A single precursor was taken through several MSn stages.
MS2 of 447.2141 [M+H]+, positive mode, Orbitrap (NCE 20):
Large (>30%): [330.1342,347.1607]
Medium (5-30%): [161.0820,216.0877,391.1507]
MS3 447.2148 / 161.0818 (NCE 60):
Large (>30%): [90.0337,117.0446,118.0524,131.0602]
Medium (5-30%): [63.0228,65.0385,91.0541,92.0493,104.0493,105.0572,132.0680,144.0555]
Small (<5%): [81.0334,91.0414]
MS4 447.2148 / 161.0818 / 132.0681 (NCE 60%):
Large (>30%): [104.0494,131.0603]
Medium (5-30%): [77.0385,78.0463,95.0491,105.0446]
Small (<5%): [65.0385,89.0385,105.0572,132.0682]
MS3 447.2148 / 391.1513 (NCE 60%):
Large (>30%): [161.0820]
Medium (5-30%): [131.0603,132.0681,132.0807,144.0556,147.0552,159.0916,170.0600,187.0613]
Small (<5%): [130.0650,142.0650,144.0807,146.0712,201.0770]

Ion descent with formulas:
C24H27N6O3+, minus C16H18N2O3 gives C8H9N4+, minus HN2 gives C8H8N2+
C24H27N6O3+, minus C4H8 gives C20H19N6O3+
Question: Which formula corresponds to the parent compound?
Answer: C24H26N6O3
Question: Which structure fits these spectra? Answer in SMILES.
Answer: CC(C)(C)OC(=O)NC(Cc1c[nH]c2ccccc12)C(=O)NNc1ncnc2ccccc12
